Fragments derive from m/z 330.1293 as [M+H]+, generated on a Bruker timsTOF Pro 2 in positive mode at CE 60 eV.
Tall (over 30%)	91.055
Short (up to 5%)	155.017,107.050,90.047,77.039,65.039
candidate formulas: C14H20FN3O3S (+3.3 ppm), C12H22F3N3S2 (+3.9 ppm), C9H21ClFN7OS (+5.9 ppm), C13H28ClNO2S2 (-9.0 ppm); 53 CHNOPSFCl formulas within 10 ppm
formula: C14H20FN3O3S
precursor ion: C14H21FN3O3S+
diagnostic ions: 91.055 = benzyl/tropylium
smiles: N(C)(C)S(=O)(=O)c1cccc(CN2CC(F)CC2C(N)=O)c1
name: (2S,4R)-1-{[3-(dimethylsulfamoyl)phenyl]methyl}-4-fluoropyrrolidine-2-carboxamide
